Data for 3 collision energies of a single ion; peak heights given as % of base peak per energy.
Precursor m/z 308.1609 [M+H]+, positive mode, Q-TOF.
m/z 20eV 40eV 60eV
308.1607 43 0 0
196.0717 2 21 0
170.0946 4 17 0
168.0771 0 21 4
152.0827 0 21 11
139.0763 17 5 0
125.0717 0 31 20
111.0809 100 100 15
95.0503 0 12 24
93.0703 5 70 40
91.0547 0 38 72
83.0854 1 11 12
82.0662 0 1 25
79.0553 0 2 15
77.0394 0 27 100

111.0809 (C7H11O+) dominates at low energy and 77.0394 (C6H5+) at high energy.
Peak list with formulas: 196.0717 C8H10N3O3+; 168.0771 C7H10N3O2+; 152.0827 C7H10N3O+; 139.0763 C8H11O2+; 125.0717 C6H9N2O+; 111.0809 C7H11O+; 95.0503 C6H7O+; 93.0703 C7H9+. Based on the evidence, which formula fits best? C15H21N3O4. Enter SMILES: CC1(C(=O)N2CCC(c3n[nH]c(=O)o3)CC2)CC2CCC1O2.
